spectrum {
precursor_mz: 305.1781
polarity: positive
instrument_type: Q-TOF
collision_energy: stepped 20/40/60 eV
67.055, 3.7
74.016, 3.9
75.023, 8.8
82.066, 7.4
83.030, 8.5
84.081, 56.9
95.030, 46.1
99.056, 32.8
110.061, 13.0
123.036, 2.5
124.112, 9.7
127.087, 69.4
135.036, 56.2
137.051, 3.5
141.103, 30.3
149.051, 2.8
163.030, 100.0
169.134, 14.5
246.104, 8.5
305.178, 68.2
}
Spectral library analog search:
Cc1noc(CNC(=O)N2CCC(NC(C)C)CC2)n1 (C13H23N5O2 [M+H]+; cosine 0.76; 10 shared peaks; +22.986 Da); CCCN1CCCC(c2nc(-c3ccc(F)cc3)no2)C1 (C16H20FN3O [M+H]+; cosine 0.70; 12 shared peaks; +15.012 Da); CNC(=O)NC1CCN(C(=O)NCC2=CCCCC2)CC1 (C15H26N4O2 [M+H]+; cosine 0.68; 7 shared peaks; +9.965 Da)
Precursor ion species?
[M+H]+
Suggest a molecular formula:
C16H21FN4O
Deduce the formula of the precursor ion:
C16H22FN4O+
Motif-indicating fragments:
84.081 = tetrahydropyridinium (piperidine type)
Output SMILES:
CC(C)NC1CCN(c2nc(-c3ccc(F)cc3)no2)CC1
